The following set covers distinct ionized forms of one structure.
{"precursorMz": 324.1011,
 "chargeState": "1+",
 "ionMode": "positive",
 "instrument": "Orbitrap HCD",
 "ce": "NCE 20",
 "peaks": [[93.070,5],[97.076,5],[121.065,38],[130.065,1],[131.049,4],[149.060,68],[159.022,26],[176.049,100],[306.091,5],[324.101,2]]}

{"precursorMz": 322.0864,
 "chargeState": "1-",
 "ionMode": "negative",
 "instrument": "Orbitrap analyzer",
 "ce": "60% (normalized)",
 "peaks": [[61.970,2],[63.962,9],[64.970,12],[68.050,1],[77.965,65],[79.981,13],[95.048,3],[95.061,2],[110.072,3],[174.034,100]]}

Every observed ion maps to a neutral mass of 323.0938 from 324.1011 as [M+H]+; 323.0937 from 322.0864 as [M-H]-.
{"formula": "C14H17N3O4S", "fragments": "from the [M+H]+ precursor, 176.049 C5H10N3O2S+; 159.022 C5H7N2O2S+; 149.060 C9H9O2+; 121.065 C8H9O+; 93.070 C7H9+", "smiles": "Cc1cnn(C)c1S(=O)(=O)NCc1ccccc1CC(=O)O"}
